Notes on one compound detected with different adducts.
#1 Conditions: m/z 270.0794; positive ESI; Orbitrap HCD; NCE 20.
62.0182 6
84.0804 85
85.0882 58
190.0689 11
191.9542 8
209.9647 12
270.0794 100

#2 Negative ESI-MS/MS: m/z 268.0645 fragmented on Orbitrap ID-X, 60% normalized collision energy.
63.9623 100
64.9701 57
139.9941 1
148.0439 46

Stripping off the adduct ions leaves 269.0721 from 270.0794 as [M+H]+, 269.0718 from 268.0645 as [M-H]-.
Q: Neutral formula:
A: C12H15NO4S
Q: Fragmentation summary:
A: from the [M+H]+ precursor, 85.0882 C5H11N+, 84.0804 C5H10N+
Q: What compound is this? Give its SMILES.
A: O=C(O)c1cccc(S(=O)(=O)N2CCCCC2)c1
